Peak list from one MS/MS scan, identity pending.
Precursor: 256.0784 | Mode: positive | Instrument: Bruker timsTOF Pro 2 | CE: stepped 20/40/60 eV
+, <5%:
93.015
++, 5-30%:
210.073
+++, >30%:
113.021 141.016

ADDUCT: [M+H]+
FORMULA: C12H11F2NO3
SMILES: O=C(O)C1CCCN1C(=O)c1cccc(F)c1F
